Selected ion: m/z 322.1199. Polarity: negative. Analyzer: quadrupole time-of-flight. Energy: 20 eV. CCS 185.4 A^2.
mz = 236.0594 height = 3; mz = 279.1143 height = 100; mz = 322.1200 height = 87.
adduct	[M-H]-
formula	C18H17N3O3
precursor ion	C18H16N3O3-
smiles	CCCOc1cccc(C(=O)Nc2ccc(-c3nnco3)cc2)c1
name	N-[4-(1,3,4-oxadiazol-2-yl)phenyl]-3-propoxybenzamide
